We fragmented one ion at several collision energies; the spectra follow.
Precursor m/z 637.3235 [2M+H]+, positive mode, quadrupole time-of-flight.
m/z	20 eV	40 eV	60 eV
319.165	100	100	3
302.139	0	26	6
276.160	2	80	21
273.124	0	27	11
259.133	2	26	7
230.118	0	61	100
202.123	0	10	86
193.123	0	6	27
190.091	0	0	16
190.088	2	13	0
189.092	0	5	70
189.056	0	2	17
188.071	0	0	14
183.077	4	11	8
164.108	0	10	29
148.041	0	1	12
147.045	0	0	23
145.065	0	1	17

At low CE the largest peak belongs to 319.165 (C17H23N2O4+); by high CE, 230.118 (C14H16NO2+) is largest.
fragments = 319.165 C17H23N2O4+, 302.139 C17H20NO4+, 276.160 C16H22NO3+, 273.124 C15H17N2O3+, 259.133 C16H19O3+, 230.118 C14H16NO2+, 202.123 C13H16NO+, 190.088 C11H12NO2+
formula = C17H22N2O4
smiles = CCCOc1ccc(C2NC(=O)NC(C)=C2C(=O)OCC)cc1
